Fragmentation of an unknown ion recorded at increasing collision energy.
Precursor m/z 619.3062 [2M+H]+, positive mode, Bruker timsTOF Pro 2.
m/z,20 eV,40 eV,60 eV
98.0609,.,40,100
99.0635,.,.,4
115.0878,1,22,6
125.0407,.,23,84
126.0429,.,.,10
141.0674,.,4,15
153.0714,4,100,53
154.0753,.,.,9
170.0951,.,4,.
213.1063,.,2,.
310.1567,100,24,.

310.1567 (C15H21FN3O3+) is most intense at low collision energy but is overtaken by 98.0609 (C5H8NO+) at high collision energy.
What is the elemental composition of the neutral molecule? C15H20FN3O3. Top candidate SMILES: CCOc1ccc(CNC(=O)NC2CC(=O)N(C)C2)cc1F.
